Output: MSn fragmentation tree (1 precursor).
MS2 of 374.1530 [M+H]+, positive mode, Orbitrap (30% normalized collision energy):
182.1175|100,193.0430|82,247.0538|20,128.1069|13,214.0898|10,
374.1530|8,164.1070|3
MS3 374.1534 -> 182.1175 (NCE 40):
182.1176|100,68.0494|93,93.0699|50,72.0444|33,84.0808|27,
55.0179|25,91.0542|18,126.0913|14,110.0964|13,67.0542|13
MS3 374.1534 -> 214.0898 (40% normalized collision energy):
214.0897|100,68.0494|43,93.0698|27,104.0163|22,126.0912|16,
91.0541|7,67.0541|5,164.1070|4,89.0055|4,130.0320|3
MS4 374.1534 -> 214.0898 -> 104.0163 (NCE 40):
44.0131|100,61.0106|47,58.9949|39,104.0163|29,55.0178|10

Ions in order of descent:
C19H24N3O3S+ -(C9H8N2OS)-> C10H16NO2+
C19H24N3O3S+ -(C9H8N2O)-> C10H16NO2S+ -(C7H10O)-> C3H6NOS+
1. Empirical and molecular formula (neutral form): C19H23N3O3S
2. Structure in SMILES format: O=C(CCSCc1nc(=O)c2ccccc2[nH]1)N1C2CCC1CC(O)C2
3. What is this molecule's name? 2-{[(3-{3-hydroxy-8-azabicyclo[3.2.1]octan-8-yl}-3-oxopropyl)sulfanyl]methyl}-3,4-dihydroquinazolin-4-one
